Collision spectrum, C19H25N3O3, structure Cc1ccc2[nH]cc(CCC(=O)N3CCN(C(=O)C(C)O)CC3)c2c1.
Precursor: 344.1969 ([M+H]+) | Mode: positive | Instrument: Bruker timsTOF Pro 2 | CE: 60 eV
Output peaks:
30-100%:
144.0812 [C10H10N+]
5-30%:
87.0919 [C4H11N2+]; 115.0544 [C9H7+]; 142.0652 [C10H8N+]; 143.0733 [C10H9N+]
0-5%:
91.0543; 128.0494 [C9H6N+]; 129.0573 [C9H7N+]
Collision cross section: 174.9
